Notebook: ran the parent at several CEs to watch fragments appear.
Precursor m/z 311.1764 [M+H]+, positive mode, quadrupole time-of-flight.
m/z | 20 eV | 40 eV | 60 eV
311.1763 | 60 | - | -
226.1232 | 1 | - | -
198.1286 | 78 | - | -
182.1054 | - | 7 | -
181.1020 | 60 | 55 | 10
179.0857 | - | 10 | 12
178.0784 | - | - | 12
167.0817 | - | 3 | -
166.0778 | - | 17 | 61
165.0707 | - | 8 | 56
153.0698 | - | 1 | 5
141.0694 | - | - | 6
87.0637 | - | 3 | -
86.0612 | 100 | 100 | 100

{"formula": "C19H22N2O2", "smiles": "O=C(NCCc1ccc(-c2ccccc2)cc1)C1COCCN1"}
